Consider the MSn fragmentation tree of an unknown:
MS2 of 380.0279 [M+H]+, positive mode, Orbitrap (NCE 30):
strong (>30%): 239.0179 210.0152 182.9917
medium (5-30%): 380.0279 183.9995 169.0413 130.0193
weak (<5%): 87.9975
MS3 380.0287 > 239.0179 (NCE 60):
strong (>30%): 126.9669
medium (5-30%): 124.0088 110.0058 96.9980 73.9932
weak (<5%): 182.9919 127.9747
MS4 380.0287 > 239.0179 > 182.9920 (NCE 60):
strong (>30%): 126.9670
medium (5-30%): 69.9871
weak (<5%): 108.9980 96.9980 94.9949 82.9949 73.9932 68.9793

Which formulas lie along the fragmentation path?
C16H15ClN3O2S2+ -(C7H6ClO)-> C9H9N3OS2+ -(C3H4O)-> C6H5N3S2+
formula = C16H14ClN3O2S2
smiles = Cc1cc(Cl)ccc1OC(C)C(=O)Nc1nnc(-c2cccs2)s1
